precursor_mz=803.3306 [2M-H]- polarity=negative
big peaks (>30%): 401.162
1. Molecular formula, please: C23H22N4O3
2. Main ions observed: 401.162 C23H21N4O3-
3. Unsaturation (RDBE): 15
4. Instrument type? Bruker timsTOF Pro 2
5. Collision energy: 20 eV
6. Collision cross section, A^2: 275.2
